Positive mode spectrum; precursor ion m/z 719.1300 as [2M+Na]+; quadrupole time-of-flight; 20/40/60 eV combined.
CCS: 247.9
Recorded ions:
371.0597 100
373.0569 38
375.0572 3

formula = C17H17ClN2O2S
precursor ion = C34H34Cl2N4NaO4S2+
